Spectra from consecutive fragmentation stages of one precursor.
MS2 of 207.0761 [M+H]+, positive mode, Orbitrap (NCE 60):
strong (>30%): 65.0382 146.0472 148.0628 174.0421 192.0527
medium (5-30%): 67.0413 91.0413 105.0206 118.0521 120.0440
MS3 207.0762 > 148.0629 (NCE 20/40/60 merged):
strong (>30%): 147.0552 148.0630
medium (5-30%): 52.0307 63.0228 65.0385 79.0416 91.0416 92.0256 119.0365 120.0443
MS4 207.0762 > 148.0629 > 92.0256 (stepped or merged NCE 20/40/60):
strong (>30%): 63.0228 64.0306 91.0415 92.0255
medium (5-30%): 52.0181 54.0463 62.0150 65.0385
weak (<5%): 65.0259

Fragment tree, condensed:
C10H11N2O3+ -(C2H3O2)-> C8H8N2O+ -(C2H4N2)-> C6H4O+
formula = C10H10N2O3
smiles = c1cc(C(=O)O)c2oc(N(C)C)nc2c1
